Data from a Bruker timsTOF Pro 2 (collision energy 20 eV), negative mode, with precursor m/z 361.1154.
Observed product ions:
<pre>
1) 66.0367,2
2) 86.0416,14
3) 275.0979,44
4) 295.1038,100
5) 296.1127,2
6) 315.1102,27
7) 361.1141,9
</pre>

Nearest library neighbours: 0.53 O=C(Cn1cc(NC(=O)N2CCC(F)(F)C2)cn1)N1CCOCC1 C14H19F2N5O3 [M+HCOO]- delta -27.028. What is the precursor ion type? [M+HCOO]-. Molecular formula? C13H18F2N4OS. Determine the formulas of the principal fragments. 315.1102 C13H17F2N4OS-; 295.1038 C13H16FN4OS-; 86.0416 C4H5FN-. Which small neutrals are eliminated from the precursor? CH2O2 (formic acid from the adduct) to 315.1102. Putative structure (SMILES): O=C(NC1CCN(c2nccs2)CC1)NC1CC(F)(F)C1.
